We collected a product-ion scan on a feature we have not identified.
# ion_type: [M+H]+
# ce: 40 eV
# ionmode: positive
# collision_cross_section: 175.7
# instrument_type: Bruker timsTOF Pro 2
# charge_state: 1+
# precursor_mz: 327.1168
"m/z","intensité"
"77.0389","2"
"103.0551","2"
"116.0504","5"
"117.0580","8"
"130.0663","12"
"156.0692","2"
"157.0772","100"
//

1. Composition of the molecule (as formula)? C18H18N2O2S
2. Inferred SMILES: O=S(=O)(CCc1ccccc1)Cc1ccn(-c2ccccc2)n1
